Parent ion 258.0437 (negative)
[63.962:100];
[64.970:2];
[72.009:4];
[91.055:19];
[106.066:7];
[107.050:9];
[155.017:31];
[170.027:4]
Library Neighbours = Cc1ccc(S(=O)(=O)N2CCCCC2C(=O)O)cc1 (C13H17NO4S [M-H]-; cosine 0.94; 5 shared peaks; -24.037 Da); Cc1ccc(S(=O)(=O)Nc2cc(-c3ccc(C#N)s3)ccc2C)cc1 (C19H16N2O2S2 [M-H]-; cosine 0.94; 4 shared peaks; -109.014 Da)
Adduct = [M-H]-
Neutral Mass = 259.0514
Candidate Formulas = C12H10N3O2P (-0.3 ppm), C10H13NO5S (-1.8 ppm), C5H12Cl2FN7 (-2.1 ppm), C8H10ClF4N3 (+4.0 ppm); 13 CHNOPSFCl formulas within 5 ppm
Formula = C10H13NO5S
Smiles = Cc1cccc(S(=O)(=O)NC(CO)C(=O)O)c1
Instrument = Orbitrap ID-X
Collision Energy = 60% (normalized)
